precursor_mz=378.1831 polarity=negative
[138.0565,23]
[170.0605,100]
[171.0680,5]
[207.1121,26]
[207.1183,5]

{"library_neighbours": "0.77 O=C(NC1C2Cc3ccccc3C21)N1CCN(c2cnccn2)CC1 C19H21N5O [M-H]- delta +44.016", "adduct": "[M-H]-", "candidate_formulas": "C22H25N3O3 (+2.1 ppm), C19H29N3O3S (-6.8 ppm), C12H29N9OS2 (-8.6 ppm), C16H30FN3O4S (-9.8 ppm); 58 CHNOPSFCl formulas within 10 ppm", "formula": "C22H25N3O3", "fragments": "171.0680 C11H9NO-; 170.0605 C11H8NO-; 138.0565 C7H8NO2-", "smiles": "O=C(NCCC(=O)N1CCCC1C(=O)NC1CC1)c1ccc2ccccc2c1", "instrument": "Bruker timsTOF Pro 2", "collision_energy": "40 eV", "ccs": "194.9"}
